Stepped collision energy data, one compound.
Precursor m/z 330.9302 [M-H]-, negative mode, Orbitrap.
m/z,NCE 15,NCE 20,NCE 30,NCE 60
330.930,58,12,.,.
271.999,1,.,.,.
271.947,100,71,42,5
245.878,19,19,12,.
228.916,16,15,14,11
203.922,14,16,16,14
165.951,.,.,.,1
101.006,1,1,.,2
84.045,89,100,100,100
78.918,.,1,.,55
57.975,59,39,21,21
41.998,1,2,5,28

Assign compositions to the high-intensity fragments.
245.878 C7H2BrClNS-; 203.922 C6H4BrClN-; 84.045 C4H6NO-; 78.918 Br-; 57.975 CNS-; 41.998 CNO-
Write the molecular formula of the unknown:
C11H10BrClN2OS
In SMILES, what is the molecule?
O=C(NC(=S)Nc1ccc(Br)c(Cl)c1)C1CC1
